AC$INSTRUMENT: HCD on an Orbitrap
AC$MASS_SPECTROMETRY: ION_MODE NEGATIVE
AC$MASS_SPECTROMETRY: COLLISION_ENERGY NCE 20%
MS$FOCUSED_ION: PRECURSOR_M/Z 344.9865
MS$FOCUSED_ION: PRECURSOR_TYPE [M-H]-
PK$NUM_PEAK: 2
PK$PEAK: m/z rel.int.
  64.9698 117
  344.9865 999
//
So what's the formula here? C13H12Cl2N2O3S. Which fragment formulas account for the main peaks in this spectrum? 64.9698 HO2S-. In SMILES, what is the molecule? COc1c(S(=O)(=O)NCc2cccnc2)ccc(Cl)c1Cl.
